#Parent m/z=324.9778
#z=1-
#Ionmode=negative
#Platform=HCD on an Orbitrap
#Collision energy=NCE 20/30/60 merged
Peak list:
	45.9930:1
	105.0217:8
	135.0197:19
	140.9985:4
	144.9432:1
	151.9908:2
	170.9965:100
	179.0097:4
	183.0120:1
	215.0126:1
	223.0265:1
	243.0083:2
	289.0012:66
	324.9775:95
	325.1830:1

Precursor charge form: [M-H]-
MONOISOTOPIC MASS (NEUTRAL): 325.9861
Predicted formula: C13H8Cl2N2O4
Which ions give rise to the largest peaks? 289.0012 C13H6ClN2O4-; 170.9965 C6H4ClN2O2-; 135.0197 C6H3N2O2-
Losses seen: ClH (hydrogen chloride) to 289.0012
Likely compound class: Benzene and substituted derivatives / Anilides
Common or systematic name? niclosamide
Give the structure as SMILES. N(C(=O)c1cc(Cl)ccc1O)c1ccc([N+](=O)[O-])cc1Cl
